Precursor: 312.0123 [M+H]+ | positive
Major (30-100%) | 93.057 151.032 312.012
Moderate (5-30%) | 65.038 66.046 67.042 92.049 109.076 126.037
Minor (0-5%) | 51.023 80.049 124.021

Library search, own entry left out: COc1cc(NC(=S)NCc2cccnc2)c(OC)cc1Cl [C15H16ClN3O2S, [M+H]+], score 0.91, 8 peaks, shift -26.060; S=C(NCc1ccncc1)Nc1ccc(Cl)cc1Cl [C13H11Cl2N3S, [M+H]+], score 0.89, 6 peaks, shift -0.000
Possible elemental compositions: C13H11Cl2N3S (-0.2 ppm), C6H10ClF3N3O4P (+0.2 ppm), C11H13Cl2FNO2P (+1.7 ppm), C10H12Cl2FN3OS (-3.8 ppm), C9H9ClF2N3O3P (+3.9 ppm); 33 CHNOPSFCl formulas within 5 ppm
Give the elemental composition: C13H11Cl2N3S
MS2 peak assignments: 151.032 C7H7N2S+, 93.057 C6H7N+, 92.049 C6H6N+, 80.049 C5H6N+
Notes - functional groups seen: aniline nitrogen, thiol, benzene ring, pyridine, aryl chloride
SMILES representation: SC(=NCc1cccnc1)Nc1ccc(Cl)c(Cl)c1
MS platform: Orbitrap ID-X, MSn scans merged into one pseudo-MS2
CE: stepped or merged NCE 20/30/40/60
